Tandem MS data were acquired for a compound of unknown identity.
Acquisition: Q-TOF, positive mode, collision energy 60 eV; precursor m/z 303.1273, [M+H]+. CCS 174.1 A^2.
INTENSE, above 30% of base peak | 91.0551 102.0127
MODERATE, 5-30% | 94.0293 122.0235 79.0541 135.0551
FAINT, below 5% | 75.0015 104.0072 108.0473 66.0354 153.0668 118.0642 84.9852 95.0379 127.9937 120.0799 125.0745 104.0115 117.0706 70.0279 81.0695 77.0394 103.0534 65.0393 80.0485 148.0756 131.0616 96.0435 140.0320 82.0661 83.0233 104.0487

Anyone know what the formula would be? C15H18N4OS
Functional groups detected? urea; benzene ring
Identify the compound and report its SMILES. O=C(Nc1nncs1)NC(c1ccccc1)C1CCCC1
